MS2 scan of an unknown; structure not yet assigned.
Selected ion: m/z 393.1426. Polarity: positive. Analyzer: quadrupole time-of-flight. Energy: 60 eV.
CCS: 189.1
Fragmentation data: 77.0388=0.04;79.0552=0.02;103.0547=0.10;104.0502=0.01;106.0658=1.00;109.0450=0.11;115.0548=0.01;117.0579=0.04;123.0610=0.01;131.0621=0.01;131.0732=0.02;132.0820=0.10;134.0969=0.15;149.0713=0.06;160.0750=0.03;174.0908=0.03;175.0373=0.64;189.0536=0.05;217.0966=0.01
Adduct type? [M+H]+. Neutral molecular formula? C20H19F3N2O3. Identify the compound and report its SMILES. NC(=O)c1cccc2c1CCCN2C(=O)CCc1ccc(OC(F)(F)F)cc1.
